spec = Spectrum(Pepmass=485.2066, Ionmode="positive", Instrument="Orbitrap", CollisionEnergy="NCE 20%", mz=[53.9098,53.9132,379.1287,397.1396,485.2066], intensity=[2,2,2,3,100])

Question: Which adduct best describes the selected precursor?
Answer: [M+H]+
Question: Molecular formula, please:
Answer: C29H28N2O5
Question: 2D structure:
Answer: CCOc1ccc2c(c1)c(=O)c(C(=O)c1ccc(CC)cc1)cn2CC(=O)Nc1ccccc1OC
